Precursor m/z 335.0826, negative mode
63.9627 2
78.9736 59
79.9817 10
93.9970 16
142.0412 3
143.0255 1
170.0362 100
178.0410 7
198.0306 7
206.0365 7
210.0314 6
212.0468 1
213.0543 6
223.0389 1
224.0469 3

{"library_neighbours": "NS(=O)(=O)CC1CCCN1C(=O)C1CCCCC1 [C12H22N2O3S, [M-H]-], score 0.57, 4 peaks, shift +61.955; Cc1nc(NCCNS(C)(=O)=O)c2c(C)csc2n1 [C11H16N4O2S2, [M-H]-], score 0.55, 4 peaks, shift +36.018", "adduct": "[M-H]-", "formula": "C14H16N4O4S", "smiles": "COc1cc(OC)c2ncc(C#N)c(NCCS(N)(=O)=O)c2c1", "instrument": "Bruker timsTOF Pro 2", "collision_energy": "60 eV", "ccs": "174.8"}
